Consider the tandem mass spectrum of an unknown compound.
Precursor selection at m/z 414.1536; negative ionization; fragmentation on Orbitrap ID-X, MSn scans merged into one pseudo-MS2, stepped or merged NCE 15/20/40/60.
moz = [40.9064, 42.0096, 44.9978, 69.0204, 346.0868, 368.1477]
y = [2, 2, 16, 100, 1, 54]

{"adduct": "[M+HCOO]-", "precursor_ion": "C18H20N7O5-", "fragments": "368.1477 C17H18N7O3-; 69.0204 CHN4-", "neutral_losses": "CH2O2 (formic acid from the adduct) to 368.1477", "formula": "C17H19N7O3", "rdbe": "12", "groups": "amide, lactam, benzene ring", "smiles": "CC12CCC(=O)N1c1ccccc1C(=O)N2CC(=O)NCCn1ncnn1"}
